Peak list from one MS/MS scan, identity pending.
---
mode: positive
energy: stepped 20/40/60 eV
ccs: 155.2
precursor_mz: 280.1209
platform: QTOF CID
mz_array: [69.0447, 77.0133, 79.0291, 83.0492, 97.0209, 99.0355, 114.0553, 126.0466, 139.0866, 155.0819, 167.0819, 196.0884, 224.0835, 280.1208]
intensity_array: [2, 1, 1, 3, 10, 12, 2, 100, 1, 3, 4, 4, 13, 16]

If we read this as [M+H]+, the neutral should be 280.1209 - 1.0073 = 279.1136 Da.
Mass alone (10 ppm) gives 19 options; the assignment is C12H14FN5O2, error +1.7 ppm, RDBE 8.
Assign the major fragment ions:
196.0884 C9H11FN3O+, loss of C3H4N2O
167.0819 C8H11N2O2+, loss of C4H4FN3
126.0466 C5H5FN3+, loss of C7H10N2O2
99.0355 C4H4FN2+, loss of C8H11N3O2
97.0209 C4H2FN2+, loss of C8H13N3O2
Everything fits Cc1noc(C2OCCC2CNc2ncc(F)cn2)n1, a C12H14FN5O2 molecule.
